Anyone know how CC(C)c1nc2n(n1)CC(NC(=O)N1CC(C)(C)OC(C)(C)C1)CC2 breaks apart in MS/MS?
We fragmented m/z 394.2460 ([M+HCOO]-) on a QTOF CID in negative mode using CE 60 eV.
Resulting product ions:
m/z 117.0461/11 [C7H5N2-] 123.0810/9 [C8H11O-] 126.0900/11 146.0722/3 [C8H8N3-] 162.1039/100 [C9H12N3-] 179.1306/31 [C9H15N4-] 205.1102/7 [C10H13N4O-] 256.1475/6.
CCS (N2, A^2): 207.4
